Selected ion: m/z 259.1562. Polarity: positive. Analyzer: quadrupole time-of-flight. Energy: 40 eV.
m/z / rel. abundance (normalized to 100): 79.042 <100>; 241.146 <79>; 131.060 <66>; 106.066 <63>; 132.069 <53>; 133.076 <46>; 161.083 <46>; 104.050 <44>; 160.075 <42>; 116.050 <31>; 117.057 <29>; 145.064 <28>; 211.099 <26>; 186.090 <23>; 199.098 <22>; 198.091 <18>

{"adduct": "[M+H]+", "formula": "C14H18N4O", "smiles": "CC(C)CCC(=O)Nc1cc(-c2ccncc2)n[nH]1"}
